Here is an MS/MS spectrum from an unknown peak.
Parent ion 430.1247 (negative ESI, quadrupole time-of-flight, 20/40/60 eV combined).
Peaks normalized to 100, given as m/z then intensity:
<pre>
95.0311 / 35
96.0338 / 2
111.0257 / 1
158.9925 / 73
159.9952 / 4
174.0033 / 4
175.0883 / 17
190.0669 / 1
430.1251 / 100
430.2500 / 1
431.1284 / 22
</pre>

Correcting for [M-H]-, the parent compound comes out at 430.1247 + 1.0073 = 431.1320 Da.
Candidate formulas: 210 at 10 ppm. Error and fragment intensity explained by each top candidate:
C15H21F4N3O7 +1.0 ppm, 86%
C21H22FN3O4S +1.1 ppm, 86%
C13H18FN9O7 +1.5 ppm, 86%
Coverage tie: C21H22FN3O4S and C15H21F4N3O7. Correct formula C21H22FN3O4S, mass error +1.1 ppm, RDBE 12.
Assign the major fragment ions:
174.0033 C6H5FNO2S-, loss of C15H16N2O2
158.9925 C6H4FO2S-, loss of C15H17N3O2
95.0311 C6H4F-, loss of C15H17N3O4S
Confirmed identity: 1-(4-fluorobenzenesulfonyl)-N-[4-(2-oxopyrrolidin-1-yl)phenyl]pyrrolidine-2-carboxamide, C21H22FN3O4S, C1CC(C(=O)Nc2ccc(N3CCCC3=O)cc2)N(S(=O)(=O)c2ccc(F)cc2)C1
